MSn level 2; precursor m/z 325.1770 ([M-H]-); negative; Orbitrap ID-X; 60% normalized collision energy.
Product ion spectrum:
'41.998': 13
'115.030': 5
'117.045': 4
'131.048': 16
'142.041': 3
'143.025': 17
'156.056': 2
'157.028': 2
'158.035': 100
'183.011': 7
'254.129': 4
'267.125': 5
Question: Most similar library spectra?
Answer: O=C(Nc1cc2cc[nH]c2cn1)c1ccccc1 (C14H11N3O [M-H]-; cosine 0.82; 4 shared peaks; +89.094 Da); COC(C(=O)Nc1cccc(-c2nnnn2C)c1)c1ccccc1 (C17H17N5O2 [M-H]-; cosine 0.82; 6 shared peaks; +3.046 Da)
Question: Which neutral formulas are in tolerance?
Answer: C12H22F4N6 (+0.2 ppm), C9H26N8O3S (-1.8 ppm), C13H27FN2O6 (-3.2 ppm), C17H22N6O (-3.8 ppm); 17 CHNOPSFCl formulas within 5 ppm
Question: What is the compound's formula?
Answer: C17H22N6O
Question: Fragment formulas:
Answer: 142.041 C8H4N3-, 117.045 C7H5N2-, 115.030 C7H3N2-, 41.998 CNO-
Question: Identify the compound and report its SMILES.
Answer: CCn1nnnc1-c1cccc(NC(=O)N2CCC(C3CC3)C2)c1
